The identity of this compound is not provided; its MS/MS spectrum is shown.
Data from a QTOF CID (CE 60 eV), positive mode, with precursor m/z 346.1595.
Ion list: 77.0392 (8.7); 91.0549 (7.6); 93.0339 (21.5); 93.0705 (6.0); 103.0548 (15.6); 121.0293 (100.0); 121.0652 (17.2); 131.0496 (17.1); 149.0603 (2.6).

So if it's [M+H]+, the molecule itself is 346.1595 - 1.0073 = 345.1522 Da.
Taking C18H23N3O2S from the 57 candidates at 10 ppm (+3.3 ppm error, RDBE 9).
MS2 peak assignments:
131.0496 C9H7O+, loss of C9H17N3OS
121.0652 C8H9O+, loss of C10H15N3OS
121.0293 C7H5O2+, loss of C11H19N3S
103.0548 C8H7+, loss of C10H17N3O2S
93.0339 C6H5O+, loss of C12H19N3OS
91.0549 C7H7+, loss of C11H17N3O2S
77.0392 C6H5+, loss of C12H19N3O2S; phenyl
Fragment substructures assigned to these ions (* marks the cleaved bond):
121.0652 *c1ccccc1OCC
121.0293 *Oc1ccccc1C(*)=O
93.0339 *Oc1ccccc1*
77.0392 *c1ccccc1*
This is 1-(2-ethoxybenzoyl)-4-[(1,3-thiazol-4-yl)methyl]-1,4-diazepane (C18H23N3O2S): CCOc1ccccc1C(=O)N1CCCN(Cc2cscn2)CC1
Isomers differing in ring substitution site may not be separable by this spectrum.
